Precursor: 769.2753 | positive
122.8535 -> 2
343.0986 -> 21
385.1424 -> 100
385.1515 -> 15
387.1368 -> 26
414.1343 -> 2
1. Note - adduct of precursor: [2M+H]+
2. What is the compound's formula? C17H24N2O6S
3. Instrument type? Bruker timsTOF Pro 2
4. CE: 20 eV
5. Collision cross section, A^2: 278.2
